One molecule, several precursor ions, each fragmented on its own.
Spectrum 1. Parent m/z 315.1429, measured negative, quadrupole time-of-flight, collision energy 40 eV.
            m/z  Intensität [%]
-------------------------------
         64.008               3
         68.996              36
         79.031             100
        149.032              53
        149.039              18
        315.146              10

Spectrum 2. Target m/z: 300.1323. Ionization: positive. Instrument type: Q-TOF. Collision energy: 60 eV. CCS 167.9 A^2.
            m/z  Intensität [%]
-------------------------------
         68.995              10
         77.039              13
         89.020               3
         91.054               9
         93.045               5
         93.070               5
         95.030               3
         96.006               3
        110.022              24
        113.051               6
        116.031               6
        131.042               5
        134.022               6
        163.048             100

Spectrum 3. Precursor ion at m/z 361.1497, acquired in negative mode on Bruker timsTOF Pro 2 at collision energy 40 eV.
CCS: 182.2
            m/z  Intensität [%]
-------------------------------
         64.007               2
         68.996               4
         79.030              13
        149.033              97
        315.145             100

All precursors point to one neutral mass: 316.1502 from 315.1429 as [M-H]-; 316.1516 from 300.1323 as [M+H-NH3]+; 316.1515 from 361.1497 as [M+HCOO]-.
1. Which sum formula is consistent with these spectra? C14H19F3N4O
2. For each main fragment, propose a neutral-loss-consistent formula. from the [M+H-NH3]+ precursor, 163.048 C6H6F3N2+; 113.051 C5H6FN2+; 91.054 C7H7+; 77.039 C6H5+; 68.995 CF3+
3. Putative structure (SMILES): Cn1nc(C(F)(F)F)cc1CNC(=O)C1CC2CC(N)C2C1
4. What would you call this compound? 6-amino-N-{[1-methyl-3-(trifluoromethyl)-1H-pyrazol-5-yl]methyl}bicyclo[3.2.0]heptane-3-carboxamide
